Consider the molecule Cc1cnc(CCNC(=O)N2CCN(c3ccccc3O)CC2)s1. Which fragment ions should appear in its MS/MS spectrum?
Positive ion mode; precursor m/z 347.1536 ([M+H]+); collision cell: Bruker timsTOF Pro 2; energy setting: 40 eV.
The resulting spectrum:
73.012 27
113.030 25
126.038 586
136.077 200
169.044 999
179.119 383
205.097 43
